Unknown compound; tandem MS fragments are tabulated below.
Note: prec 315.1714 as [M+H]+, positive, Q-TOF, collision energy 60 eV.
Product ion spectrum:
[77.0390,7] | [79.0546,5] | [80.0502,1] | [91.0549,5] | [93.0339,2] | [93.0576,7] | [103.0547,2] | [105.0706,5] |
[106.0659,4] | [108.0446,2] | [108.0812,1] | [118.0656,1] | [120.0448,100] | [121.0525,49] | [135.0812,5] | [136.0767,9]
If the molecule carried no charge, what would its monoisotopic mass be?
314.1630
Determine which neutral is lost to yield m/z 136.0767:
C10H13NO2
Peaks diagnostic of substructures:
91.0549 = benzyl/tropylium, 77.0390 = phenyl
Elemental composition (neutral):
C18H22N2O3
Rings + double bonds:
9
Functional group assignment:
amide, methoxy, aniline nitrogen, benzene ring
What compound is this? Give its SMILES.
COc1ccc(CCNC(=O)CNc2ccccc2OC)cc1
